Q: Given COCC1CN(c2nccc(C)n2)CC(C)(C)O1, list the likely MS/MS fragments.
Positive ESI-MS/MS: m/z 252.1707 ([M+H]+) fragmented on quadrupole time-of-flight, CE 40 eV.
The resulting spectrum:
peak_mz: [93.046, 110.072, 122.072, 134.072, 136.088, 148.088, 160.088, 161.095, 164.119, 174.103, 176.119]
abundance: [0.28, 0.28, 1.00, 0.16, 0.17, 0.66, 0.25, 0.18, 0.10, 0.11, 0.65]
assignment: ["C5H5N2+", "C5H8N3+", "C6H8N3+", "C7H8N3+", "C7H10N3+", "C8H10N3+", "C9H10N3+", null, "C9H14N3+", "C10H12N3+", "C10H14N3+"]
